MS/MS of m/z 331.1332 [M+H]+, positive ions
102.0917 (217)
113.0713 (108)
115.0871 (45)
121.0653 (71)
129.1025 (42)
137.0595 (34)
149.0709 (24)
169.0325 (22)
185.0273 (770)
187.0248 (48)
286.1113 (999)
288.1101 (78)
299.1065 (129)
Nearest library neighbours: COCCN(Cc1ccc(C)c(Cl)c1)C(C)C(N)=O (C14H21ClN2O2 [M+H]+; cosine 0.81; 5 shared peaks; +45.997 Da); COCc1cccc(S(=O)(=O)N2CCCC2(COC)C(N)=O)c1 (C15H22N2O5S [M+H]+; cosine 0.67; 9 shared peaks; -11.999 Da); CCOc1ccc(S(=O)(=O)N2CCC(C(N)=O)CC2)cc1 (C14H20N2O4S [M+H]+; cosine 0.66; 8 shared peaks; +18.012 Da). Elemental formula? C14H22N2O5S. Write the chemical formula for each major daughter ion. 286.1113 C13H20NO4S+; 185.0273 C8H9O3S+; 102.0917 C5H12NO+. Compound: 2-[N-(2-methoxyethyl)-4-methoxy-3-methylbenzenesulfonamido]propanamide. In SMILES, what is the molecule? O(C)c1ccc(S(=O)(=O)N(CCOC)C(C)C(N)=O)cc1C. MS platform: Bruker timsTOF Pro 2. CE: 20 eV. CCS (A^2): 174.6.
